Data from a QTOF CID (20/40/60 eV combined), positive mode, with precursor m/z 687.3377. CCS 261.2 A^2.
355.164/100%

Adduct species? [2M+Na]+
Neutral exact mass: 332.1736
Which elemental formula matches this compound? C18H24N2O4
